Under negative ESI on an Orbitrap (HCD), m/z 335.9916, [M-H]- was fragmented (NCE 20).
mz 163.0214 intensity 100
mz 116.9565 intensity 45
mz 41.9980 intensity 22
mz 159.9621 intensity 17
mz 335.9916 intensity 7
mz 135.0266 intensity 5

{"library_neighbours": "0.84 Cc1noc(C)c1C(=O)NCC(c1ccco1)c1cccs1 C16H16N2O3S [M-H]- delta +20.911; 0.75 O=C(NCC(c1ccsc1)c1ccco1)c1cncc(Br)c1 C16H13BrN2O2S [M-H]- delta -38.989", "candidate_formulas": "C10H12ClF4NOS2 (+1.1 ppm), C9H12F4NO2PS2 (+1.7 ppm), C15H12ClNO2S2 (-2.7 ppm), C7H11Cl2F2N5O2S (+3.0 ppm); 52 CHNOPSFCl formulas within 5 ppm", "formula": "C15H12ClNO2S2", "smiles": "O=C(NCC(c1ccco1)c1cccs1)c1ccc(Cl)s1"}
